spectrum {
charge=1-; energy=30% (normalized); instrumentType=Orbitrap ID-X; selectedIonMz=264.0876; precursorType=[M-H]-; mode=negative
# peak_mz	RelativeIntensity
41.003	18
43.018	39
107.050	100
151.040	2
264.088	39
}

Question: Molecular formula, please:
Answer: C13H15NO5
Question: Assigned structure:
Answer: O=C(O)C1CN(C(=O)OCc2ccccc2)CCO1
